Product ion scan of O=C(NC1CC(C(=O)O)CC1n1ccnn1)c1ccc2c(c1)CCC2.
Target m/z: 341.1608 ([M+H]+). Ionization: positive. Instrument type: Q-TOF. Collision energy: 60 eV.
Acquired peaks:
	m/z: 115.055; Int: 1.000
	m/z: 117.070; Int: 0.868
	m/z: 145.066; Int: 0.797
	m/z: 91.055; Int: 0.444
CCS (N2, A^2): 180.3
